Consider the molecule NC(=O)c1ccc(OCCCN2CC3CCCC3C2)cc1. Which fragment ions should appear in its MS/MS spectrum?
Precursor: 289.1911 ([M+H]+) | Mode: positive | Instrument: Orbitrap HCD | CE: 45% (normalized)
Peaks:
major (above 30% of base peak)	124.1121,152.1434
moderate (5-30%)	44.0496,107.0491,110.0965,135.0805,289.1914
minor (below 5%)	95.0855
